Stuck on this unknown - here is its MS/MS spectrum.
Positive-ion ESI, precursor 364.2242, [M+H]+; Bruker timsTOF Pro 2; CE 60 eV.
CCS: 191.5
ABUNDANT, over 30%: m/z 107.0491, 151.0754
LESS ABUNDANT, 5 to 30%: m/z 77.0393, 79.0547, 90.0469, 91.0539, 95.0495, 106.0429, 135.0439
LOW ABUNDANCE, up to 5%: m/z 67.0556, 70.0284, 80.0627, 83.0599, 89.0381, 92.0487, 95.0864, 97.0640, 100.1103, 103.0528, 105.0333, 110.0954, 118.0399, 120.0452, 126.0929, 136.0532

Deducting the [M+H]+ adduct from the precursor gives 364.2242 - 1.0073 = 363.2169 Da.
Elemental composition C19H29N3O4 (+3.1 ppm, RDBE 7), picked from 30 formulas within 10 ppm.
Breaking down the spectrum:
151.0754 C9H11O2+, loss of C10H19N3O2
135.0439 C8H7O2+, loss of C11H23N3O2
107.0491 C7H7O+, loss of C12H23N3O3; hydroxybenzyl
95.0495 C6H7O+, loss of C13H23N3O3
91.0539 C7H7+, loss of C12H23N3O4; benzyl/tropylium
90.0469 C7H6+, loss of C12H24N3O4
80.0627 C6H8+, loss of C13H22N3O4
79.0547 C6H7+, loss of C13H23N3O4
77.0393 C6H5+, loss of C13H25N3O4; phenyl
Formula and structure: C19H29N3O4; CNC(=O)C1CCCC1NC(C)C(=O)NCc1ccc(OC)c(OC)c1
